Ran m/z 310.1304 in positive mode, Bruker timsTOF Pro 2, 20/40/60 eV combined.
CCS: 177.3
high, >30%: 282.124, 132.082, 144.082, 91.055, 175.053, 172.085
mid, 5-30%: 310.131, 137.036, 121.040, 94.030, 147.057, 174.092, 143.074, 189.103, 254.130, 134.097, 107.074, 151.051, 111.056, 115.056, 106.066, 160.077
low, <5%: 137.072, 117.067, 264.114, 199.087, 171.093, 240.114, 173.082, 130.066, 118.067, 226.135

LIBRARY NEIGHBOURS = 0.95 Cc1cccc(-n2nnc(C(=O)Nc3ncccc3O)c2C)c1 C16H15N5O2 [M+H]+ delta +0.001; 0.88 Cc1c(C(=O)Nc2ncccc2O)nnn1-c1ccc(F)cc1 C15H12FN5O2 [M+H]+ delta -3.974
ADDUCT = [M+H]+
FORMULA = C16H15N5O2
PRECURSOR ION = C16H16N5O2+
FRAGMENTS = 173.082 C9H9N4+; 137.036 C6H5N2O2+; 121.040 C6H5N2O+; 111.056 C5H7N2O+; 94.030 C5H4NO+; 91.055 C7H7+
SMILES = Cc1ccc(-n2nnc(C(=O)Nc3ncccc3O)c2C)cc1
NAME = N-(3-hydroxypyridin-2-yl)-5-methyl-1-(4-methylphenyl)-1H-1,2,3-triazole-4-carboxamide
